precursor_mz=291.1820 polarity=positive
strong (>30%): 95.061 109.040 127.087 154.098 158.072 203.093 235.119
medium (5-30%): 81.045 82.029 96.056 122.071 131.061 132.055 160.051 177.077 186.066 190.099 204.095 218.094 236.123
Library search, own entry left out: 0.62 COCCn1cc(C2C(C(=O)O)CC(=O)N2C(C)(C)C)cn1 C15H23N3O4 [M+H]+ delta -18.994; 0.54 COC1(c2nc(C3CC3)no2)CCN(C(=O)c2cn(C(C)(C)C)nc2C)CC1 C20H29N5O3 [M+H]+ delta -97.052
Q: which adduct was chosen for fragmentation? [M+H]+
What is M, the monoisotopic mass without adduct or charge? 290.1743
Formulas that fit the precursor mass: C15H22N4O2 (+1.5 ppm), C10H23ClN8 (+4.5 ppm), C14H26O6 (+6.2 ppm); 11 CHNOPSFCl formulas within 10 ppm
Predicted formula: C15H22N4O2
NEUTRAL_LOSSES: C4H8 (butene) to 235.119
Output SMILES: c1nn(CCOC)cc1C1C(C#N)CC(=O)N1C(C)(C)C
MS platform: Bruker timsTOF Pro 2
Which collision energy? 40 eV
CCS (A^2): 176.7
